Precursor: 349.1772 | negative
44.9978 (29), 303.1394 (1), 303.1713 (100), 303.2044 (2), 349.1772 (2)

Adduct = [M+HCOO]-
Candidate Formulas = C17H24N2O3 (+1.0 ppm), C10H24N8OS (-1.3 ppm), C14H25FN2O4 (-2.8 ppm), C11H25N6O2P (+4.4 ppm); 7 CHNOPSFCl formulas within 5 ppm
Formula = C17H24N2O3
Fragments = 303.1713 C17H23N2O3-
Smiles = COCCNC(=O)c1cccc(NC(=O)C2CCCCC2)c1
Name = 3-[(cyclohexylcarbonyl)amino]-N-(2-methoxyethyl)benzamide
Instrument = Orbitrap ID-X
Collision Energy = NCE 15%
